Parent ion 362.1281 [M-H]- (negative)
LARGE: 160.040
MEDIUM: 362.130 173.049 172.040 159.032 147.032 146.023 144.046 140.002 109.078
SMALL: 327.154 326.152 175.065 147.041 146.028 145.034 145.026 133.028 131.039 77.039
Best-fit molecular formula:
C18H22ClN3O3
Formula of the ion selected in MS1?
C18H21ClN3O3-
Key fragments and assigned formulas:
172.040 C10H6NO2-; 160.040 C9H6NO2-; 144.046 C9H6NO-
RDBE:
9
Functional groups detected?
amide, phenol, benzene ring, morpholine, pyrazole, aryl chloride
Assigned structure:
c1(O)ccc(CC(=O)N2CCOCC2c2c(C)nn(C)c2C)c(Cl)c1
What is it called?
2-(2-chloro-4-hydroxyphenyl)-1-[3-(1,3,5-trimethyl-1H-pyrazol-4-yl)morpholin-4-yl]ethan-1-one
Which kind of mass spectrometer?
Bruker timsTOF Pro 2
Which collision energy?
40 eV
Collision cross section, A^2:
185.2
